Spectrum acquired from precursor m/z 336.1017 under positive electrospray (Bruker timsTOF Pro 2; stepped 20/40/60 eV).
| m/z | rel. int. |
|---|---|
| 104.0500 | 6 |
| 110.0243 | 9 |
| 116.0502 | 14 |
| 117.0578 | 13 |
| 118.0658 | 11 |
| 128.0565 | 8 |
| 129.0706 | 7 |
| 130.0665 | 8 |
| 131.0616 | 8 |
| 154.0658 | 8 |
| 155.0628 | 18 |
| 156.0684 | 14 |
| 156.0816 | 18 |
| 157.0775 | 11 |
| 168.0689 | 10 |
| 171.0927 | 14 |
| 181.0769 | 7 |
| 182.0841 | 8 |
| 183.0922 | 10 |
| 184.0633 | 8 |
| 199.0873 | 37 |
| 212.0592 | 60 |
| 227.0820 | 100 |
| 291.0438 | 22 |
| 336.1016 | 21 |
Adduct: [M+H]+
Precursor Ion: C15H18N3O4S+
Formula: C15H17N3O4S
Groups: amide; sulfonamide; benzene ring
Smiles: c12ccc(S(=O)(=O)NCC)cc1N(C(=O)c1cc(C)on1)CC2
